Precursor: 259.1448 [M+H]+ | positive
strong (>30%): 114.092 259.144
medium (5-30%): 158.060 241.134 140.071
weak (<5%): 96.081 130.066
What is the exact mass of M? 258.1368. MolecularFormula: C15H18N2O2. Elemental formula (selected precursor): C15H19N2O2+. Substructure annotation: alcohol; tertiary amine; benzene ring; piperidine. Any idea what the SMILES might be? OC1CCN(Cc2cc(-c3ccccc3)no2)CC1. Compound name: 1-[(3-phenyl-1,2-oxazol-5-yl)methyl]piperidin-4-ol. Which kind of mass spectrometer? Bruker timsTOF Pro 2. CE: 20 eV. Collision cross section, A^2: 166.7.
